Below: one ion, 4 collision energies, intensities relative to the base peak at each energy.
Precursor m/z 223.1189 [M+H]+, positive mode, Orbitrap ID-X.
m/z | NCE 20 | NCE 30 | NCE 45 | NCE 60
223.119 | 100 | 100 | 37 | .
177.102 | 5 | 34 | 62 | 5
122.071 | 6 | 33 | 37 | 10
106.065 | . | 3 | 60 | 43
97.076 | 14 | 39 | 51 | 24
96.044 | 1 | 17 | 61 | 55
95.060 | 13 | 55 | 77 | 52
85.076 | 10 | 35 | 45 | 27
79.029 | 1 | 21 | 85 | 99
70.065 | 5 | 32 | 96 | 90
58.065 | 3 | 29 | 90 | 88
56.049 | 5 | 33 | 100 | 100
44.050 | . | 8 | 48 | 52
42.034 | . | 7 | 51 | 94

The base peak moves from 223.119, C10H15N4O2+, at the lowest energy to 56.049, C3H6N+, at the highest.
Question: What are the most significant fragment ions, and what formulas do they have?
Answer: 122.071 C6H8N3+; 97.076 C5H9N2+; 85.076 C4H9N2+; 79.029 C4H3N2+; 70.065 C4H8N+; 58.065 C3H8N+; 56.049 C3H6N+; 44.050 C2H6N+
Question: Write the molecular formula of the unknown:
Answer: C10H14N4O2
Question: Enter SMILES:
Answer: C1CN(c2ccc(C(=O)O)nn2)CCN1C
